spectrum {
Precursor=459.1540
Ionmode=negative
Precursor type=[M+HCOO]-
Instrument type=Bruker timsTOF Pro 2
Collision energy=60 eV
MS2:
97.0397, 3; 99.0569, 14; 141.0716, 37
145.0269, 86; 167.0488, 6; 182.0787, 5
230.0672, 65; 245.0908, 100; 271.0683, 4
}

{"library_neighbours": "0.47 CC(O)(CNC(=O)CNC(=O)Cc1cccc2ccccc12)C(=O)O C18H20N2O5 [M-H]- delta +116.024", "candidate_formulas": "C23H21F3N2O2 (+0.7 ppm), C16H18F4N8O (+4.4 ppm), C14H28Cl2F4N4O (-4.4 ppm), C26H18N6 (-8.4 ppm); 162 CHNOPSFCl formulas within 10 ppm", "formula": "C23H21F3N2O2", "fragments": "245.0908 C11H12F3N2O-, 182.0787 C10H10F2N-, 167.0488 C12H7O-, 145.0269 C7H4F3-, 99.0569 C4H7N2O-", "groups": "amide; benzene ring; trifluoromethyl", "smiles": "CC(NC(=O)CNC(=O)Cc1cccc2ccccc12)c1cccc(C(F)(F)F)c1", "name": "2-[2-(naphthalen-1-yl)acetamido]-N-{1-[3-(trifluoromethyl)phenyl]ethyl}acetamide"}
